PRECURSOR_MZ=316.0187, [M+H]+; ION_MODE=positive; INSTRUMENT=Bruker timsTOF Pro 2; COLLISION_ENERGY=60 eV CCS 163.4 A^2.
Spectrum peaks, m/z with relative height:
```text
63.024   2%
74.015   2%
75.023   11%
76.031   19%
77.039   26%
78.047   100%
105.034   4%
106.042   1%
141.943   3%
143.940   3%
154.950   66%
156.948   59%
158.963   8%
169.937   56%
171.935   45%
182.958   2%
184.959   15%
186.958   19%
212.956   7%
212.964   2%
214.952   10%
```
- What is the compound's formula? C12H14BrNO4
- Deduced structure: COc1cc(C(=O)N(C)CCC(=O)O)ccc1Br
